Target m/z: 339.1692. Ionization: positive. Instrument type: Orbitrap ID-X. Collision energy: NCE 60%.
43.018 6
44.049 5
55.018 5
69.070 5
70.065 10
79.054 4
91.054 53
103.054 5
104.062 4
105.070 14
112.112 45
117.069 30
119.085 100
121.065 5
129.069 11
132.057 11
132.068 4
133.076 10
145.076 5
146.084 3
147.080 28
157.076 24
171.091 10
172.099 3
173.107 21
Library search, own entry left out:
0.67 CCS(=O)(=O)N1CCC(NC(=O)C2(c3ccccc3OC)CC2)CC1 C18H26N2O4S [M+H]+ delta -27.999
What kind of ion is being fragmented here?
[M+H]+
Molecule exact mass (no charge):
338.1630
Formula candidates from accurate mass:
C15H31ClN2S2 (+0.6 ppm), C20H22N2O3 (-3.3 ppm), C11H24FN6O3P (-3.6 ppm), C18H21F3N2O (+3.9 ppm); 22 CHNOPSFCl formulas within 5 ppm
Q: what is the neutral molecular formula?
C20H22N2O3
Translate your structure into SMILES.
CC(=O)OC(COc1cccc(C)c1)Cn1c(C)nc2ccccc21
